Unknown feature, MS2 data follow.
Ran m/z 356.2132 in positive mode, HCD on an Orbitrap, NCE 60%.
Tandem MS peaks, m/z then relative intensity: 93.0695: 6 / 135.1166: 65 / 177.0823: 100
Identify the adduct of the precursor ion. [M+H]+. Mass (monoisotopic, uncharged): 355.2060. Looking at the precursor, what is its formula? C21H27FN3O+. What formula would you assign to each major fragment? 177.0823 C10H10FN2+; 135.1166 C10H15+; 93.0695 C7H9+. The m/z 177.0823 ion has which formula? C10H10FN2+. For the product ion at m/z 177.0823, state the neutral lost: C11H17NO. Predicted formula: C21H26FN3O. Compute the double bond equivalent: 10. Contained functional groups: amide, benzene ring, imidazole, aryl fluoride. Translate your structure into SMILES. Cn1c(CCNC(=O)C23CC4CC(CC(C4)C2)C3)nc2ccc(F)cc21.
